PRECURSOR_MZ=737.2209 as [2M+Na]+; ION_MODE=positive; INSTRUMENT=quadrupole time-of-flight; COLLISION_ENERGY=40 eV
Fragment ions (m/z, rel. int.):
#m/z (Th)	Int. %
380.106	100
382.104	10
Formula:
C18H19N3O3S
